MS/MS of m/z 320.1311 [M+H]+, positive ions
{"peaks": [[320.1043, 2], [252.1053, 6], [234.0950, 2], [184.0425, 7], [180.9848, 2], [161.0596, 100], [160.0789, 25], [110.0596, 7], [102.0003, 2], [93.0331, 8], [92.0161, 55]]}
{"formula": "C17H21NO3S", "precursor_ion": "C17H22NO3S+", "fragments": "252.1053 C13H18NO2S+; 161.0596 C10H9O2+; 110.0596 C6H8NO+", "smiles": "c1cc(C2(CNC(=O)c3ccco3)CCCC2)sc1C(C)O", "instrument": "Orbitrap ID-X", "collision_energy": "20% (normalized)"}
